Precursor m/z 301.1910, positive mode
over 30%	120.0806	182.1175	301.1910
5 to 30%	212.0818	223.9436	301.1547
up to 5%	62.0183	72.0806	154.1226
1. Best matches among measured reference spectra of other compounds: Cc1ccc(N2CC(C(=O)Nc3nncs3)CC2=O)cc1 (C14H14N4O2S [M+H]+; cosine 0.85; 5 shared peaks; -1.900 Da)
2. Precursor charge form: [M+H]+
3. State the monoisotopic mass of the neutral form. 300.1838
4. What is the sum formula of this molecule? C18H24N2O2
5. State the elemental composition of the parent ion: C18H25N2O2+
6. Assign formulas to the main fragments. 182.1175 C10H16NO2+, 120.0806 C8H10N+
7. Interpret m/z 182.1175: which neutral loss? C8H9N
8. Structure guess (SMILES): Cc1ccccc1N1CC(C(=O)N2CCCCCC2)CC1=O
9. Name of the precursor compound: 4-(azepan-1-ylcarbonyl)-1-(2-methylphenyl)pyrrolidin-2-one
10. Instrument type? Orbitrap ID-X
11. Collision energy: 20% (normalized)
